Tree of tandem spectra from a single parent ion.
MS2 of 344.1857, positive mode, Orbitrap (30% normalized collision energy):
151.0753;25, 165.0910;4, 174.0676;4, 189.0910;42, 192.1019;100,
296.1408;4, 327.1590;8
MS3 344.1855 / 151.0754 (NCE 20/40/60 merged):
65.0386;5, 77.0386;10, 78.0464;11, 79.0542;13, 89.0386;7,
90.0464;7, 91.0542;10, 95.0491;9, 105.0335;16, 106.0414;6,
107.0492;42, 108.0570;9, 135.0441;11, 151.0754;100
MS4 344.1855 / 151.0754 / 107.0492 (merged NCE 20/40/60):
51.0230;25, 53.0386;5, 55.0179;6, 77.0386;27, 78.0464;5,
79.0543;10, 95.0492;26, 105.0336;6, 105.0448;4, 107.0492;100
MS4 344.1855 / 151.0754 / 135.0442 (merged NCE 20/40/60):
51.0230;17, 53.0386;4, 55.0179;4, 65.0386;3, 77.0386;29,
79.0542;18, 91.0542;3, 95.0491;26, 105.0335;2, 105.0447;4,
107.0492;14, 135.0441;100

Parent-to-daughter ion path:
C20H26NO4+, minus C11H15NO2 gives C9H11O2+, minus C2H4O gives C7H7O+
C20H26NO4+, minus C11H15NO2 gives C9H11O2+, minus CH4 gives C8H7O2+
{"adduct": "[M+H]+", "formula": "C20H25NO4", "name": "Tetrahydropapaverine", "smiles": "COc1ccc(CC2NCCc3cc(OC)c(OC)cc32)cc1OC"}
